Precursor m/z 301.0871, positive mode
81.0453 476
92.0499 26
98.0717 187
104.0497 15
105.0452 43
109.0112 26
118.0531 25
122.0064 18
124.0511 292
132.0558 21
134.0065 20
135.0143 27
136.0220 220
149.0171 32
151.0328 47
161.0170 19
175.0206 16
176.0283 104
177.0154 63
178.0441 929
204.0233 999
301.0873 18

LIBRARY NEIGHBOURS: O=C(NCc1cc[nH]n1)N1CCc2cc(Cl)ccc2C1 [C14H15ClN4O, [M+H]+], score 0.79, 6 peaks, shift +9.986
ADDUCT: [M+H]+
CANDIDATE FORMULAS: C9H15ClF2N4O3 (-0.8 ppm), C7H11F3N6O4 (+1.5 ppm), C13H12N6OS (+1.6 ppm), C7H17ClN6O3S (+9.0 ppm); 56 CHNOPSFCl formulas within 10 ppm
FORMULA: C13H12N6OS
GROUPS: urea, pyridine, imidazole, thiazole
SMILES: O=C(NCc1ncc[nH]1)Nc1nc(-c2cccnc2)cs1
INSTRUMENT: Bruker timsTOF Pro 2
COLLISION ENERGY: stepped 20/40/60 eV
CCS: 173.3
